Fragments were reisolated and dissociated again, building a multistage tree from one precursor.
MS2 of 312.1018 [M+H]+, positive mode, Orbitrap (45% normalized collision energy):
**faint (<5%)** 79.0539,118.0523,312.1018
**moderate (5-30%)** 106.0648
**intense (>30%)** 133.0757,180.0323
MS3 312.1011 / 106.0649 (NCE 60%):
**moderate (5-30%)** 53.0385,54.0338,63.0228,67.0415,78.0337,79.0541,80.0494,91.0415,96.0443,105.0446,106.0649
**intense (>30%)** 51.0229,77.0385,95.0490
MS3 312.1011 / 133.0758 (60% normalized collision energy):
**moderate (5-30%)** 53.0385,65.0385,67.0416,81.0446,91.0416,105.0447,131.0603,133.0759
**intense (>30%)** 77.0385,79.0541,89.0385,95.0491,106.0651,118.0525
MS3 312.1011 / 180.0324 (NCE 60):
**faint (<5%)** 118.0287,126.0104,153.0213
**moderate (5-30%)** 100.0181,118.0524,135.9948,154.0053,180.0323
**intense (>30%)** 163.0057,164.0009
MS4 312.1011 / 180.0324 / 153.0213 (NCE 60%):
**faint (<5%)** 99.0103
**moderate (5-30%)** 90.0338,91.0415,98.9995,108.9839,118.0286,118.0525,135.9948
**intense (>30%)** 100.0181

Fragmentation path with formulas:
C16H15ClN5+, minus C9H7ClN4 gives C7H8N+
C16H15ClN5+, minus C8H6ClN3 gives C8H9N2+
C16H15ClN5+, minus C8H8N2 gives C8H7ClN3+, minus CHN gives C7H6ClN2+
FORMULA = C16H14ClN5
SMILES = Clc1ccc2ncnc(N3C4CCC3c3cn[nH]c3C4)c2c1
